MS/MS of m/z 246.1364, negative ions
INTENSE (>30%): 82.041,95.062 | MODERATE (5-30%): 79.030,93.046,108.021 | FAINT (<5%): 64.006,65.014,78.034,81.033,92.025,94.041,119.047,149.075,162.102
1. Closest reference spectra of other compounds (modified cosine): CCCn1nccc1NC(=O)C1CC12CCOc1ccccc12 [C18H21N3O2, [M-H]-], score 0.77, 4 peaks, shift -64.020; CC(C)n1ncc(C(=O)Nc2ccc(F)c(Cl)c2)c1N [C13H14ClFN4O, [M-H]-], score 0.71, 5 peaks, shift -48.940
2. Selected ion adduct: [M-H]-
3. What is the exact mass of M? 247.1433
4. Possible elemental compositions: C12H17N5O (+1.5 ppm), C7H17F4N5 (+6.7 ppm), C11H21NO5 (+6.9 ppm); 7 CHNOPSFCl formulas within 10 ppm
5. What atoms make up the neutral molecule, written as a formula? C12H17N5O
6. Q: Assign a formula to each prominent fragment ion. 95.062 C5H7N2-, 82.041 C3H4N3-, 79.030 C4H3N2-
7. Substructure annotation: amide, pyrazole
8. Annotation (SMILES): CCCn1nccc1NC(=O)c1n[nH]c(C)c1C
9. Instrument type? Bruker timsTOF Pro 2
10. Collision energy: 60 eV
11. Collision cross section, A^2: 159.0
